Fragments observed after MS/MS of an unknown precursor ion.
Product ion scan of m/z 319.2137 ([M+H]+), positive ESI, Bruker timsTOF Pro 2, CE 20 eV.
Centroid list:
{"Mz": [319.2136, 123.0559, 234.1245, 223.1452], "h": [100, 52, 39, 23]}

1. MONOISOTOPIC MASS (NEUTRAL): 318.2056
2. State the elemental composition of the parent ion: C17H27N4O2+
3. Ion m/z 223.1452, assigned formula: C12H19N2O2+
4. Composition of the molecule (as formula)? C17H26N4O2
5. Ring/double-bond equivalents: 7
6. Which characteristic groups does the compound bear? amide; piperidine; pyrazole
7. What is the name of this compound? 1-(1,5-dimethyl-1H-pyrazole-4-carbonyl)-4-(piperidine-1-carbonyl)piperidine
8. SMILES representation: Cc1c(C(=O)N2CCC(C(=O)N3CCCCC3)CC2)cnn1C
